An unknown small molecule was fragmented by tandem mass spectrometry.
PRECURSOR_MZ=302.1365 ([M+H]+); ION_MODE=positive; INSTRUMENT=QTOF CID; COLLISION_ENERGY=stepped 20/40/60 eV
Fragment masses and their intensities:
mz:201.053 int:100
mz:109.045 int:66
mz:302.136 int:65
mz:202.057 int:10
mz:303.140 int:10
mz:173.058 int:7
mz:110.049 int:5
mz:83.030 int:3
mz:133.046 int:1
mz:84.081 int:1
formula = C15H18F3NO2
smiles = O=C(c1ccc(CCC(F)(F)F)cc1)N1CCC(CO)C1
name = {1-[4-(3,3,3-trifluoropropyl)benzoyl]pyrrolidin-3-yl}methanol
